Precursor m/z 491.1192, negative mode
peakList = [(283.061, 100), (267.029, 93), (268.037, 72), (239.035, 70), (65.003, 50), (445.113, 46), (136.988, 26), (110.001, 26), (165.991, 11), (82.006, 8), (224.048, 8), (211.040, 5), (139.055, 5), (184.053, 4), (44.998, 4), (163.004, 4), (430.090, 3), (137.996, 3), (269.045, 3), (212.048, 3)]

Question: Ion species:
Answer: [M+HCOO]-
Question: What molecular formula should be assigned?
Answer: C22H22O10
Question: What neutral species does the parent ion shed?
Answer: CH2O2 (formic acid from the adduct) to 445.113
Question: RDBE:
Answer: 12
Question: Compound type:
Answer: Flavonoids
Question: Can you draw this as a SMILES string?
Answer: COc1c(OC2OC(CO)C(O)C(O)C2O)cc2oc(-c3ccccc3)cc(=O)c2c1O
Question: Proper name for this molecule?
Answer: Oroxylin 7-O-glucoside
Question: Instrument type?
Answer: Orbitrap ID-X, MSn scans merged into one pseudo-MS2
Question: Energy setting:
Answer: NCE 15/20/40/60 merged
